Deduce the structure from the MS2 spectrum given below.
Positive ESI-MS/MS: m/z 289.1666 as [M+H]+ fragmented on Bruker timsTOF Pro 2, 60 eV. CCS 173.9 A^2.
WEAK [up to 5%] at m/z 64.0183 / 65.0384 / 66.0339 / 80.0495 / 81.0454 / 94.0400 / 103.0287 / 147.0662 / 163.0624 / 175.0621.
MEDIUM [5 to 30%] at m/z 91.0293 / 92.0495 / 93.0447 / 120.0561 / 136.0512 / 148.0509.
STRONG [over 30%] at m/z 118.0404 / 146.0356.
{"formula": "C15H20N4O2", "smiles": "O=C(NCC1CCOC1)c1cnc2c(cnn2C(C)C)c1"}
